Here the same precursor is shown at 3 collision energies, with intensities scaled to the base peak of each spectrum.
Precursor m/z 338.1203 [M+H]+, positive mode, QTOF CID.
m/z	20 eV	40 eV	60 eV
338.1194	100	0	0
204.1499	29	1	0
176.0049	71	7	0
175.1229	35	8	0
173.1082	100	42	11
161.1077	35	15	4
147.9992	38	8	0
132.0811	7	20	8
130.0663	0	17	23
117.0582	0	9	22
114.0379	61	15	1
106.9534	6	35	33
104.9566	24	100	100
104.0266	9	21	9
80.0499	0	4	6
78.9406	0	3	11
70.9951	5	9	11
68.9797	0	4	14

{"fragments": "204.1499 C12H18N3+; 176.0049 C5H7ClN3S+; 175.1229 C11H15N2+; 173.1082 C11H13N2+; 161.1077 C10H13N2+; 132.0811 C9H10N+; 130.0663 C9H8N+; 117.0582 C8H7N+", "formula": "C15H20ClN5S", "smiles": "CN(Cc1nnsc1Cl)CC1CCN(C)C1c1cccnc1"}
